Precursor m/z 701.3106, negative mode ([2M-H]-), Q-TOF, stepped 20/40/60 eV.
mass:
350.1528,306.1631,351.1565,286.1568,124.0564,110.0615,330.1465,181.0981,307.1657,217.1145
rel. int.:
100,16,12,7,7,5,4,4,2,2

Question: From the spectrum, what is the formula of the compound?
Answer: C17H22FN3O4
Question: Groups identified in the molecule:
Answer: carboxylic acid; amide; urea; benzene ring; piperidine; aryl fluoride
Question: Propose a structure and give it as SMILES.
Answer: Cc1cc(F)c(NC(=O)C2CCN(C(=O)N(C)C)CC2)cc1C(=O)O
